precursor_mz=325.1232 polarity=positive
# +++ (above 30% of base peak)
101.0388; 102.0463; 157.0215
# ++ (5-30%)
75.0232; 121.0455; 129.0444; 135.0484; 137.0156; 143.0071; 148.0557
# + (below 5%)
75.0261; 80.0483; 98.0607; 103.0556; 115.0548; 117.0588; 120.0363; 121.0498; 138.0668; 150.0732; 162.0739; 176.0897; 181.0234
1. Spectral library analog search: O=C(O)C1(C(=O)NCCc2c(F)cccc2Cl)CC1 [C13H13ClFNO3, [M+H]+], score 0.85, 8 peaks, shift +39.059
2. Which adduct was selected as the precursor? [M+H]+
3. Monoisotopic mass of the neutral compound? 324.1153
4. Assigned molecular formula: C15H18ClFN4O
5. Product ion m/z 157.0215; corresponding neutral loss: C7H12N4O
6. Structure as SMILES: Fc1cccc(Cl)c1CCN1CCOC(Cn2ccnn2)C1
7. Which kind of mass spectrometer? Bruker timsTOF Pro 2
8. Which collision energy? 60 eV
9. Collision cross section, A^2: 166.9
